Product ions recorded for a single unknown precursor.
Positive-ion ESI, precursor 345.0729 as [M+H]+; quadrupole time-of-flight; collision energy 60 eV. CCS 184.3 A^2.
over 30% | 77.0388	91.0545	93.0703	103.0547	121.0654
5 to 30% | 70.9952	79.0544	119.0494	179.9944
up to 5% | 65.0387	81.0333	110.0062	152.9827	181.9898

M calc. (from [M+H]+): 345.0729 - 1.0073 = 344.0656 Da
Formula: C17H16N2O2S2, +0.9 ppm, RDBE 11 (one of 119 candidates at 10 ppm).
Given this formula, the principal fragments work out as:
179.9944 C8H6NS2+, loss of C9H11NO2
121.0654 C8H9O+, loss of C9H8N2OS2
119.0494 C8H7O+, loss of C9H10N2OS2
110.0062 C5H4NS+, loss of C12H13NO2S
103.0547 C8H7+, loss of C9H10N2O2S2
93.0703 C7H9+, loss of C10H8N2O2S2
91.0545 C7H7+, loss of C10H10N2O2S2
79.0544 C6H7+, loss of C11H10N2O2S2
77.0388 C6H5+, loss of C11H12N2O2S2
Name: N-(4,5,6,7-tetrahydro-1-benzofuran-4-yl)-2-[2-(thiophen-3-yl)-1,3-thiazol-4-yl]acetamide; Formula: C17H16N2O2S2; SMILES: c1(-c2nc(CC(=O)NC3CCCc4occc43)cs2)ccsc1
